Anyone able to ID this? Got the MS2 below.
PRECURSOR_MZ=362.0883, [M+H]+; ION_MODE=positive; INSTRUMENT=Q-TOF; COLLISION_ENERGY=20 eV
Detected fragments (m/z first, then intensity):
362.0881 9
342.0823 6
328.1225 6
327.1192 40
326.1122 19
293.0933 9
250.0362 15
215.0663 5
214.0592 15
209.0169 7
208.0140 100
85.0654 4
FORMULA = C15H15ClF3N3O2
SMILES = FC(F)(F)c1cc(Cl)cc(NCc2noc(C3CCOCC3)n2)c1
